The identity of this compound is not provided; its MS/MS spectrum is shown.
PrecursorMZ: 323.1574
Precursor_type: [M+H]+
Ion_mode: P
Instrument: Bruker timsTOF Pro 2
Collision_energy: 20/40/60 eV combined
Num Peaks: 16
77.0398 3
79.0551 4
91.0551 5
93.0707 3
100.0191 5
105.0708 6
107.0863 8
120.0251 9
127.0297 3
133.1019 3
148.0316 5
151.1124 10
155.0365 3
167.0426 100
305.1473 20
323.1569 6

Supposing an [M+H]+ ion, M works out to 323.1574 - 1.0073 = 322.1501 Da.
My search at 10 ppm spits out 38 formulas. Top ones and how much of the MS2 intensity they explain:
C17H20F2N2O2 +2.6 ppm, 97%
C17H23FN2OS -4.3 ppm, 97%
C13H27N2O3PS +6.6 ppm, 93%
Tie-break: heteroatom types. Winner C17H20F2N2O2 (+2.6 ppm, RDBE 8); runner-up C17H23FN2OS needs more element kinds.
Given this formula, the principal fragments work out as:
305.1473 C17H19F2N2O+, loss of water (H2O)
167.0426 C8H5F2N2+, loss of C9H16O2
Putative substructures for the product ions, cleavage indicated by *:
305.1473 *C1C(CNc2c(F)cc(C#N)cc2F)CCC12CCOCC2
167.0426 *CNc1c(F)cc(C#N)cc1F
Final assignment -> 3,5-difluoro-4-[({1-hydroxy-8-oxaspiro[4.5]decan-2-yl}methyl)amino]benzonitrile, C17H20F2N2O2, N#Cc1cc(F)c(NCC2CCC3(CCOCC3)C2O)c(F)c1
